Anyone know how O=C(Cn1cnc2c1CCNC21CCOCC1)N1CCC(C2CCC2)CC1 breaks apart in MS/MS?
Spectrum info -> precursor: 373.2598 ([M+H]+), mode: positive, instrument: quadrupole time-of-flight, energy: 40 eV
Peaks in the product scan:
344.234 / 100%
314.223 / 39%
373.261 / 22%
326.224 / 9%
356.235 / 7%
316.209 / 6%
138.128 / 5%
286.192 / 5%
343.250 / 3%
